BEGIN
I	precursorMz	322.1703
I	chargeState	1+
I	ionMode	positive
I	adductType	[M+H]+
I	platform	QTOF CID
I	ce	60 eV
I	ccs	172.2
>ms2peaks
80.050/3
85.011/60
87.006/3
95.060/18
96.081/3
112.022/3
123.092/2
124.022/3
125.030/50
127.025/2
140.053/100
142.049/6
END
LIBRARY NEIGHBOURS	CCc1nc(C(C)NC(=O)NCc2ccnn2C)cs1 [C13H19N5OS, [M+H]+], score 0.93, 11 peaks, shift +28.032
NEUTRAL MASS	321.1623
CANDIDATE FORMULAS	C15H29ClNO2P (+1.8 ppm), C15H23N5OS (+2.2 ppm), C12H21F6N3 (-2.9 ppm), C14H25ClFN3O2 (+3.4 ppm), C12H19N9O2 (-9.8 ppm); 26 CHNOPSFCl formulas within 10 ppm
FORMULA	C15H23N5OS
PRECURSOR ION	C15H24N5OS+
GROUPS	urea, pyrazole, thiazole
SMILES	CCc1nc(C(C)NC(=O)NCCCc2cnn(C)c2)cs1
NAME	3-[1-(2-ethyl-1,3-thiazol-4-yl)ethyl]-1-[3-(1-methyl-1H-pyrazol-4-yl)propyl]urea
